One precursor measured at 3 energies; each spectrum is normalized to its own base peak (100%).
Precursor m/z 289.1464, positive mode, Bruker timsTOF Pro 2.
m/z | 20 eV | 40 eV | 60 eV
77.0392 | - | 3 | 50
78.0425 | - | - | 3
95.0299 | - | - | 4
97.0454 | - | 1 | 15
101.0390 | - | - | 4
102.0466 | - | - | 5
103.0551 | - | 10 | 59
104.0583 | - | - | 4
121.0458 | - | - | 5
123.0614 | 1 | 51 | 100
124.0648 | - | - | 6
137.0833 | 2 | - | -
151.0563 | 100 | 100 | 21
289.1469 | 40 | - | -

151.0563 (C9H8FO+) dominates at low energy and 123.0614 (C8H8F+) at high energy.
Q: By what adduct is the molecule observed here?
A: [M+H]+
Q: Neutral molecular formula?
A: C15H17FN4O
Q: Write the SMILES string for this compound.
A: Cc1cc(C(=O)N2CCC(c3nnc[nH]3)C2)cc(C)c1F
Q: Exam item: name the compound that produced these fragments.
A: 3-[1-(4-fluoro-3,5-dimethylbenzoyl)pyrrolidin-3-yl]-4H-1,2,4-triazole
